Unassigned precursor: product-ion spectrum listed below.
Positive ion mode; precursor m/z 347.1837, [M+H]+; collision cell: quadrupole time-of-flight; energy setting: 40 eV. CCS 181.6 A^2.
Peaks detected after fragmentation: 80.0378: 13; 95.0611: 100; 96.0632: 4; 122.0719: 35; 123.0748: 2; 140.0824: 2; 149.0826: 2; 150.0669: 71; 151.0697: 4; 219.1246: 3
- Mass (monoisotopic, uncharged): 346.1753
- Precursor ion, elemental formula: C16H23N6O3+
- Peak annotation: 150.0669 C7H8N3O+; 122.0719 C6H8N3+; 95.0611 C5H7N2+
- Assign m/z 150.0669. C7H8N3O+
- Lost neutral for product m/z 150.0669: C9H15N3O2
- What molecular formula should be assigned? C16H22N6O3
- Double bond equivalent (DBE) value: 9
- Which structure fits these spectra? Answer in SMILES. CCn1cc(OC2COCC2NC(=O)c2cnc(N(C)C)cn2)cn1
